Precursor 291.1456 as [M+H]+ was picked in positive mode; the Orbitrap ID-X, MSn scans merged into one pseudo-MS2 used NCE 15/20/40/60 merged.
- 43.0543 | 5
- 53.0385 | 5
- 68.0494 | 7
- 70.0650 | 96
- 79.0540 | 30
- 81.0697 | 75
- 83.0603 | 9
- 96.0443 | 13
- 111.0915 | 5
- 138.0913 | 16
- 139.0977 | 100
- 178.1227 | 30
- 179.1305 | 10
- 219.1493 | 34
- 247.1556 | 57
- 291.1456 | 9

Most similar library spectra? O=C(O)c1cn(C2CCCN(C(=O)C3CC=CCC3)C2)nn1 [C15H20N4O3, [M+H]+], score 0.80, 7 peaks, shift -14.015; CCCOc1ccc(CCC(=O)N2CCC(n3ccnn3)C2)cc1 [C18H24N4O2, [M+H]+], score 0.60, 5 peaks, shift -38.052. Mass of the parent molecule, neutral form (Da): 290.1379. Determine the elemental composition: C14H18N4O3. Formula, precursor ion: C14H19N4O3+. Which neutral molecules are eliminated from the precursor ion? CO2 (carbon dioxide) to 247.1556. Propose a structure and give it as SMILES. C1(n2cc(C(=O)O)nn2)CCN(C(=O)C2CC=CCC2)C1.
